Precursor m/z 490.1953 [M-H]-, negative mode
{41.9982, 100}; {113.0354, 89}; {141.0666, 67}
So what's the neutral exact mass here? 491.2016. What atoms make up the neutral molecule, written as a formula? C22H29N5O8. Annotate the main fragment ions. 141.0666 C6H9N2O2-, 113.0354 C4H5N2O2-, 41.9982 CNO-. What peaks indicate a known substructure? 41.9982 = cyanate. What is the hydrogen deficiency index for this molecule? 11. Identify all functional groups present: ester, amide, carbamate, benzene ring. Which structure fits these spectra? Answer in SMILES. CCOC(=O)C=CC(=O)N(CC(N)=O)NC(=O)C(C)NC(=O)C(C)NC(=O)OCc1ccccc1. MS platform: Orbitrap ID-X. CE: NCE 60.
